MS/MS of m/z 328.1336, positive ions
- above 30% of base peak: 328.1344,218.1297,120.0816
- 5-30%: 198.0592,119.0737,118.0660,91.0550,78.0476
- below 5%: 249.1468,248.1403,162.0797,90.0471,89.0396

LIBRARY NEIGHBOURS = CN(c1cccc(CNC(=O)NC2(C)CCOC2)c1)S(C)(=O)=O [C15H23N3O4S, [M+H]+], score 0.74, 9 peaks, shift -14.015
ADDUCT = [M+H]+
CANDIDATE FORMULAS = C11H22FN3O5S (-0.3 ppm), C14H21N3O4S (+3.2 ppm), C15H14FN7O (+5.9 ppm), C11H19F2N3O6 (+6.5 ppm), C15H22NO5P (+8.4 ppm); 51 CHNOPSFCl formulas within 10 ppm
FORMULA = C14H21N3O4S
FRAGMENTS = 218.1297 C12H16N3O+; 198.0592 C9H12NO2S+; 120.0816 C8H10N+; 119.0737 C8H9N+; 118.0660 C8H8N+
SMILES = CN(c1cccc(CNC(=O)NC2(C)COC2)c1)S(C)(=O)=O
INSTRUMENT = Bruker timsTOF Pro 2
COLLISION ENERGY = 20/40/60 eV combined
CCS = 168.1
